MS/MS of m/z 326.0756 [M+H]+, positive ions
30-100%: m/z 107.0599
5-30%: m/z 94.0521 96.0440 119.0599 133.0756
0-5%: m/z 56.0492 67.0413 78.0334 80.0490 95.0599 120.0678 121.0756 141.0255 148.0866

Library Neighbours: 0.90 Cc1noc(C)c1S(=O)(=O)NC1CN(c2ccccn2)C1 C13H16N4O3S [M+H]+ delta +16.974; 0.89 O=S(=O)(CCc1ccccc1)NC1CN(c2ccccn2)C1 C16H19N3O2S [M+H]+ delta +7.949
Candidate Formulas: C9H13F6N3OS (-0.1 ppm), C10H12N7O4P (-1.6 ppm), C14H13F2N3O2S (-4.1 ppm), C6H15ClF3N7OS (-5.0 ppm); 38 CHNOPSFCl formulas within 5 ppm
Formula: C14H13F2N3O2S
Groups: sulfonamide, benzene ring, pyridine, aryl fluoride
Smiles: c1ccnc(N2CC(NS(=O)(=O)c3cc(F)cc(F)c3)C2)c1
Name: 3,5-difluoro-N-[1-(pyridin-2-yl)azetidin-3-yl]benzene-1-sulfonamide
Instrument: Orbitrap ID-X
Collision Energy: 60% (normalized)
